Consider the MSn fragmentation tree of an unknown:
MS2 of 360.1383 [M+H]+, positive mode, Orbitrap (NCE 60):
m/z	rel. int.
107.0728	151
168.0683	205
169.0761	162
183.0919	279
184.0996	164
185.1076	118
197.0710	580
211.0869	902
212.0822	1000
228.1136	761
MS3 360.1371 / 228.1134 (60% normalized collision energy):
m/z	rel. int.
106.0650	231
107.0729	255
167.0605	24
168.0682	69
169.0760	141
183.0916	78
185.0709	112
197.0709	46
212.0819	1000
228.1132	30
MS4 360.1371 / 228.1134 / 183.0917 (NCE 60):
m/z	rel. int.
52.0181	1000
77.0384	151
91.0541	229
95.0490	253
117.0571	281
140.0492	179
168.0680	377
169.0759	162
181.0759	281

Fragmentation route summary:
C18H22N3O3S+, minus C5H8O2S gives C13H14N3O+, minus CH3NO gives C12H11N2+
FORMULA	C18H21N3O3S
SMILES	c1cccc(N(C)c2ccc(C(=O)NC3CCS(=O)(=O)CC3)cn2)c1
